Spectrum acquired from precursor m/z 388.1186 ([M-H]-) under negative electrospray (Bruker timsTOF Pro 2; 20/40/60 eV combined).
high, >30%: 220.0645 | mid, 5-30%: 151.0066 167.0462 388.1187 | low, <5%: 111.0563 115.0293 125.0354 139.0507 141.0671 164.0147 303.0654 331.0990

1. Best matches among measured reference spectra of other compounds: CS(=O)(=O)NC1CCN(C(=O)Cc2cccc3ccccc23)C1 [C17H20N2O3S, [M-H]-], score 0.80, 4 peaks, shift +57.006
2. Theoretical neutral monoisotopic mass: 389.1255
3. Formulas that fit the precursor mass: C18H20ClN5O3 (+1.1 ppm), C17H17F2N7S (+6.3 ppm), C13H17F6N5O2 (-7.1 ppm), C14H21F5N3O2P (-8.4 ppm), C10H21F2N7O5S (-8.8 ppm); 120 CHNOPSFCl formulas within 10 ppm
4. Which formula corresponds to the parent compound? C18H20ClN5O3
5. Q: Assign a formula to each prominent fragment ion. 220.0645 C11H11ClN3-; 167.0462 C7H7N2O3-; 151.0066 C7H4ClN2-
6. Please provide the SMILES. CN1C(=O)CCC(NC(=O)N2CCN(c3ccc(C#N)cc3Cl)CC2)C1=O
